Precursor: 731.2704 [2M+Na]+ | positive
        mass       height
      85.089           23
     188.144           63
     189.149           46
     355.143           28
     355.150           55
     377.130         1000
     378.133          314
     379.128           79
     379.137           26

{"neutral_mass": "354.1402", "formula": "C20H22N2O2S", "fragments": "188.144 C13H18N+", "rdbe": "11", "groups": "nitrile; sulfonamide; benzene ring; piperidine", "smiles": "N#Cc1ccccc1S(=O)(=O)N1CCC(CCc2ccccc2)CC1", "instrument": "Bruker timsTOF Pro 2", "collision_energy": "60 eV", "ccs": "274.5"}
